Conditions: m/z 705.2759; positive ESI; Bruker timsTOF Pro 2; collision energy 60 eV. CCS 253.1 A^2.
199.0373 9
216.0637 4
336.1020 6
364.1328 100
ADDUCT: [2M+Na]+
FORMULA: C20H20FNO3
PRECURSOR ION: C40H40F2N2NaO6+
